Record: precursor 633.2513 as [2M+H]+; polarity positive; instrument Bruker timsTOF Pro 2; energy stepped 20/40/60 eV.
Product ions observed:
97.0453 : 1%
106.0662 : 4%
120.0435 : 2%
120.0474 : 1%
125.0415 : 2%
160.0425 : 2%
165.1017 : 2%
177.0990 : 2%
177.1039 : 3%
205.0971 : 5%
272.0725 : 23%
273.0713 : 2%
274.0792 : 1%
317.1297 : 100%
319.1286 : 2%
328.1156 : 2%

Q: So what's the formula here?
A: C17H17FN2O3
Q: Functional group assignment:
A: amide; benzene ring; aryl fluoride
Q: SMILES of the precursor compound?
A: CCNC(=O)c1cccc(NC(=O)COc2cccc(F)c2)c1
